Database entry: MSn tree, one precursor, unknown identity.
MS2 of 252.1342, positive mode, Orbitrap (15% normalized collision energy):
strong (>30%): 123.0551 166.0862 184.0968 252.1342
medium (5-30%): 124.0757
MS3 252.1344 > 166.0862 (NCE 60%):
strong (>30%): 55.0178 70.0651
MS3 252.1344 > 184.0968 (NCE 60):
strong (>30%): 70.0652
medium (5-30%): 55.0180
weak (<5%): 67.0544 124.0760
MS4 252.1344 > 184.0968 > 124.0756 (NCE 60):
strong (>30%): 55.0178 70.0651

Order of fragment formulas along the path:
C12H18N3O3+ -(C3H6N2O)-> C9H12NO2+
C12H18N3O3+ -(C3H4N2)-> C9H14NO3+ -(C2H4O2)-> C7H10NO+
Ionization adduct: [M+H]+. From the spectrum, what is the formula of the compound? C12H17N3O3. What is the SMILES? O=C(O)CC1CCCN1C(=O)CCn1cccn1.
